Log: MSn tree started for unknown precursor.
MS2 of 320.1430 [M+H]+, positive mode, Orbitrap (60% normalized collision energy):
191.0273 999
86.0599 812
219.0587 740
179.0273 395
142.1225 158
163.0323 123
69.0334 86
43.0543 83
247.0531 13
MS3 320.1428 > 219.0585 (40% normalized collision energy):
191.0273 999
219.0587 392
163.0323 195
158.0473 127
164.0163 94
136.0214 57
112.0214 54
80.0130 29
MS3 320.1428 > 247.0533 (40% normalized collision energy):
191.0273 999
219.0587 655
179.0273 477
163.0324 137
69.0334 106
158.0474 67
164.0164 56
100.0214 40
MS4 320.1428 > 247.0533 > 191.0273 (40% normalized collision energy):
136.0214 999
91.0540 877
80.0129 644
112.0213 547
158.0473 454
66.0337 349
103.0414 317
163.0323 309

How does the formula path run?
C16H22N3O2S+ -(C5H11NO)-> C11H11N2OS+
C16H22N3O2S+ -(C4H11N)-> C12H11N2O2S+ -(C3H4O)-> C9H7N2OS+
1. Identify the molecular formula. C16H21N3O2S
2. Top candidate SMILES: s1cccc1-c1ccc(=O)n(CCCC(=O)NC(C)CC)n1
